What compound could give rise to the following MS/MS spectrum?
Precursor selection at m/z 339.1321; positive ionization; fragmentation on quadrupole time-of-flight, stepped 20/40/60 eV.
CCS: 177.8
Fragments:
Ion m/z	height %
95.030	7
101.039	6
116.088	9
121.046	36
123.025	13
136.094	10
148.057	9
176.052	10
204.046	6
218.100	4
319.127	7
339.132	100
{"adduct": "[M+H]+", "formula": "C17H17F3N2O2", "smiles": "CC1CN(C(=O)Cc2coc(-c3ccc(F)cc3)n2)CCC1(F)F"}
